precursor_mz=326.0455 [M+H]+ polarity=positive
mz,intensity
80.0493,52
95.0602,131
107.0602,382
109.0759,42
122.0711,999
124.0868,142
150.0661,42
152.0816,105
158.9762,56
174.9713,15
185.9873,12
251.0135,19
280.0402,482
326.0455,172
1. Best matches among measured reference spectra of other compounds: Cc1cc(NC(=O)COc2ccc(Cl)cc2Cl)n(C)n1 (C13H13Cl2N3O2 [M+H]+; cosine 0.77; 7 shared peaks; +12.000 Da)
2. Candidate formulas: C13H7N7O2S (+0.1 ppm), C14H13Cl2N3O2 (-0.8 ppm), C8H14ClF2NO8 (+1.9 ppm), C8H13ClF4N3O2P (+3.8 ppm), C8H17ClFNO7S (-4.9 ppm); 47 CHNOPSFCl formulas within 5 ppm
3. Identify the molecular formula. C14H13Cl2N3O2
4. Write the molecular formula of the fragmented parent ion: C14H14Cl2N3O2+
5. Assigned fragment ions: 280.0402 C13H12Cl2N3+; 122.0711 C6H8N3+; 107.0602 C6H7N2+
6. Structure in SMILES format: O=C(C(O)c1cc(Cl)cc(Cl)c1)N1CCc2[nH]ncc2C1
7. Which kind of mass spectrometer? Orbitrap ID-X
8. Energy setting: 30% (normalized)
